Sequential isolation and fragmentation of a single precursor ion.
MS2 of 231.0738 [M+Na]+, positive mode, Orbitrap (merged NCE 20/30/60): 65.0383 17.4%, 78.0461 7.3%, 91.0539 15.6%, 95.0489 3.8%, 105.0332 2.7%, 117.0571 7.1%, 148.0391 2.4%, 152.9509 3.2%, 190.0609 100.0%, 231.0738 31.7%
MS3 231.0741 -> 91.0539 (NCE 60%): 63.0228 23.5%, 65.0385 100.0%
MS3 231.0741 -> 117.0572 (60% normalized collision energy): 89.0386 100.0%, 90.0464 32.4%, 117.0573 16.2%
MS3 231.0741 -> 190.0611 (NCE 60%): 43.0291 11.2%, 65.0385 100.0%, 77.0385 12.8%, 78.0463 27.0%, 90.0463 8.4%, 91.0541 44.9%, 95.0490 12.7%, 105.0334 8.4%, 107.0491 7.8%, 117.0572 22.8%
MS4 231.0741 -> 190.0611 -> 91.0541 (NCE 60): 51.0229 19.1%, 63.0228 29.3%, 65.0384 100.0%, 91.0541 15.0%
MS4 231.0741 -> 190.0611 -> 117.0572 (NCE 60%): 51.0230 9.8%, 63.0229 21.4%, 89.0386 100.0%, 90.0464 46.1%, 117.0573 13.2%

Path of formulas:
C10H12N2NaO3+ -(CHN2)-> C9H11NaO3+
Formula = C10H12N2O3
Smiles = CN(C)C(=O)Nc1cccc(C(=O)O)c1
Name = 3-[(dimethylcarbamoyl)amino]benzoic acid
